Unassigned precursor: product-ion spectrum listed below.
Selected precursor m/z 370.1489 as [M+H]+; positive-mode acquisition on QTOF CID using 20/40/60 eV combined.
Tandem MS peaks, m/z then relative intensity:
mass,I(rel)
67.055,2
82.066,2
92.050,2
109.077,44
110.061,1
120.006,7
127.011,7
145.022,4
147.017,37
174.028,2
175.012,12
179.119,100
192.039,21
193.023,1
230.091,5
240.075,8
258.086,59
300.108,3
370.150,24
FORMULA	C16H18F3N5O2
SMILES	CC(C)c1nc(C2(NC(=O)c3cncc(C(F)(F)F)n3)CCCC2)no1
